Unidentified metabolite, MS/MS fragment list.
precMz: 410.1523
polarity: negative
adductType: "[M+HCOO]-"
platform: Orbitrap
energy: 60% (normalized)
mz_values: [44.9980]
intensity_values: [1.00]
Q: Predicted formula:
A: C21H20FN3O2
Q: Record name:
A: 1-{2-[2-(4-fluorophenyl)pyrrolidin-1-yl]-2-oxoethyl}-1H-indole-3-carboxamide
Q: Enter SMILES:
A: NC(=O)c1cn(CC(=O)N2CCCC2c2ccc(F)cc2)c2ccccc12
